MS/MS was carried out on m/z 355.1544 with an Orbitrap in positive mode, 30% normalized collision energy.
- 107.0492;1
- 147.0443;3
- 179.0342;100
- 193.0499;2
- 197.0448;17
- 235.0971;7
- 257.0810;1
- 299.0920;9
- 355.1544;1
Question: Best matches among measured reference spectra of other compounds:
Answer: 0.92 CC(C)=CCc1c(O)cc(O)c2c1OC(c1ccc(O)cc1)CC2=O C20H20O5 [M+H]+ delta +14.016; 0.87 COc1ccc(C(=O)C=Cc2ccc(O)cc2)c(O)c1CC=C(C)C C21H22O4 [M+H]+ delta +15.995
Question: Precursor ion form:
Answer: [M+H]+
Question: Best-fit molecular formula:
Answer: C21H22O5
Question: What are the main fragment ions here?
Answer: 299.0920 C17H15O5+; 235.0971 C13H15O4+; 179.0342 C9H7O4+
Question: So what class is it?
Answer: Flavans
Question: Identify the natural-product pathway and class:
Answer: Shikimates and Phenylpropanoids / Flavonoids / Flavanones
Question: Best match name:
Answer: Isoxanthohumol(Sophora)
Question: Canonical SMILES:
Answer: COc1cc(O)c(CC=C(C)C)c2c1C(=O)CC(c1ccc(O)cc1)O2
Question: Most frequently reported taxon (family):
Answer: Cannabaceae
